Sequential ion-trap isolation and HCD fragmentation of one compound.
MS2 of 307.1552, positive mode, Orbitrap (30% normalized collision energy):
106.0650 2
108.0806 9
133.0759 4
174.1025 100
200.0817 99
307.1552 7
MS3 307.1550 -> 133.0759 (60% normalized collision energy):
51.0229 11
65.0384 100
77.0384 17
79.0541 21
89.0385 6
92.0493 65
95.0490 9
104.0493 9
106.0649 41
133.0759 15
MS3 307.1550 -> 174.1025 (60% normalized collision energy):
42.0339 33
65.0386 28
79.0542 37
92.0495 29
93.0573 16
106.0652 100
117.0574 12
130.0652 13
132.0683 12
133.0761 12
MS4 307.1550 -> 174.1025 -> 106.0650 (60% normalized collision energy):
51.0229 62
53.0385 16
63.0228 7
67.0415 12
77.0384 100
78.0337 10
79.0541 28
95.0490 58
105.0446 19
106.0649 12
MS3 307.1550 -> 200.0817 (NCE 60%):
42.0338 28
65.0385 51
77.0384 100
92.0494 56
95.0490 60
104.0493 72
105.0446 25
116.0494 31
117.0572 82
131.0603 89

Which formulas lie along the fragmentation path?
C18H19N4O+ -(C10H10N2O)-> C8H9N2+
C18H19N4O+ -(C8H7NO)-> C10H12N3+ -(C3H4N2)-> C7H8N+
C18H19N4O+ -(C7H9N)-> C11H10N3O+
adduct	[M+H]+
formula	C18H18N4O
smiles	N(C(=O)Nc1cc(C)nn1-c1ccccc1)c1ccc(C)cc1
